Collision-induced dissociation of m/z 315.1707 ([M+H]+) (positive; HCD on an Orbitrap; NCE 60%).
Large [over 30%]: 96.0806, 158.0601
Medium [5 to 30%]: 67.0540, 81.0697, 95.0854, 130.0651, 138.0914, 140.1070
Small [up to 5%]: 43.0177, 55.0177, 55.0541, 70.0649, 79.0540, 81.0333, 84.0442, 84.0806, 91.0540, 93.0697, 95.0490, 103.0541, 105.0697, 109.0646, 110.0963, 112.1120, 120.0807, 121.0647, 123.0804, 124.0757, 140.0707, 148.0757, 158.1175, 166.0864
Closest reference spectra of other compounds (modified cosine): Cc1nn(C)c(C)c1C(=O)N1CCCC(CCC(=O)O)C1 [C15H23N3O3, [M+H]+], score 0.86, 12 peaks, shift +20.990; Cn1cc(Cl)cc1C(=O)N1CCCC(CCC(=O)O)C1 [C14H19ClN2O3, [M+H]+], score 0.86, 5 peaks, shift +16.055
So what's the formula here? C18H22N2O3
Main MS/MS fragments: 158.0601 C10H8NO+, 130.0651 C9H8N+, 96.0806 C6H10N+, 95.0854 C7H11+, 67.0540 C5H7+
Are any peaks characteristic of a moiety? 130.0651 = indolylmethyl (quinolinium)
Output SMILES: Cc1[nH]c2ccccc2c1C(=O)N1CCCC(CCC(=O)O)C1
